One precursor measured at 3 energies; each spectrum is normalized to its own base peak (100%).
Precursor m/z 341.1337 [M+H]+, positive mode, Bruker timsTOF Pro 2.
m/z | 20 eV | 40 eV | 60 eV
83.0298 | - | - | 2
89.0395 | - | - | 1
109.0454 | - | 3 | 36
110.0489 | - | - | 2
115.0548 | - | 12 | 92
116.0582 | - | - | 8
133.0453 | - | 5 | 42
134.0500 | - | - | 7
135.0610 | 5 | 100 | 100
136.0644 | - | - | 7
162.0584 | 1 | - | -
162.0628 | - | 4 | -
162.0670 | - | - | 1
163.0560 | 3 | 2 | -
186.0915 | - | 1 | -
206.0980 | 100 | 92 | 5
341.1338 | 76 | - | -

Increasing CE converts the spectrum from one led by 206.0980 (C12H13FNO+) to one led by 135.0610 (C9H8F+).
What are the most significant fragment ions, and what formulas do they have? 206.0980 C12H13FNO+, 135.0610 C9H8F+, 133.0453 C9H6F+, 115.0548 C9H7+, 109.0454 C7H6F+
Neutral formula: C16H21FN2O3S
Which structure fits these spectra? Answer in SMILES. C1CN(CCNC(=O)C2(c3ccccc3F)CC2)CCS1(=O)=O
Library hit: N-[2-(1,1-dioxo-1lambda6-thiomorpholin-4-yl)ethyl]-1-(2-fluorophenyl)cyclopropane-1-carboxamide
